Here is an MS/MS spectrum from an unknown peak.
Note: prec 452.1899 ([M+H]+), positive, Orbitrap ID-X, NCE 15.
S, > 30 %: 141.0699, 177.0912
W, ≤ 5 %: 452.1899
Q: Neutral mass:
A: 451.1817
Q: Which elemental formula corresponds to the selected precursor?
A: C26H30NO4S+
Q: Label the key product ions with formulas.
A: 177.0912 C11H13O2+, 141.0699 C11H9+
Q: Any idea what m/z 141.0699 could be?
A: C11H9+
Q: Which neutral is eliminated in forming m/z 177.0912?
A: C15H17NO2S
Q: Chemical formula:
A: C26H29NO4S
Q: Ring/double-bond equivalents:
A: 13
Q: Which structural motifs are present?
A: amide, sulfone, benzene ring
Q: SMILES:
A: CC(C)COc1ccc(C(=O)N(Cc2cccc3ccccc23)C2CCS(=O)(=O)C2)cc1
